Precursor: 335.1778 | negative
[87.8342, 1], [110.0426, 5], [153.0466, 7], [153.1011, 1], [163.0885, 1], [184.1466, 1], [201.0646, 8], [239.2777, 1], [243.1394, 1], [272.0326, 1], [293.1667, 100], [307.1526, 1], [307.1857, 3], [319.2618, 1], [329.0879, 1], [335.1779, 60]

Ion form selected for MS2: [M-H]-
Molecular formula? C18H25FN2O3
What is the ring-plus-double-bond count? 7
Can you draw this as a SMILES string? CC(=O)Nc1ccc(F)c(C(=O)N2CCC(OCC(C)C)CC2)c1
Instrument: Bruker timsTOF Pro 2
Which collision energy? 40 eV
CCS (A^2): 196.7
